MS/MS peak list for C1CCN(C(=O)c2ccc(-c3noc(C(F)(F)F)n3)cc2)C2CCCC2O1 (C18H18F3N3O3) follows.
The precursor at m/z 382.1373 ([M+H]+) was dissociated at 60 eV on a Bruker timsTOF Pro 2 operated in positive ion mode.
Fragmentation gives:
peaks = {67.0546: (10, "C5H7+"), 68.9951: (19, "CF3+"), 75.0231: (12, "C6H3+"), 90.0340: (41, "C6H4N+"), 116.0372: (59, "C7H4N2+"), 118.0290: (12, "C7H4NO+"), 127.0291: (11, "C8H3N2+"), 135.0355: 16, 144.0322: (78, "C8H4N2O+"), 158.0210: 10, 163.0305: 23, 165.0262: (19, "C8H3F2N2+"), 185.0330: (10, "C8H4F3N2+"), 193.0212: (17, "C9H3F2N2O+"), 213.0275: (20, "C9H4F3N2O+"), 241.0225: (100, "C10H4F3N2O2+")}
Collision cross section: 189.9
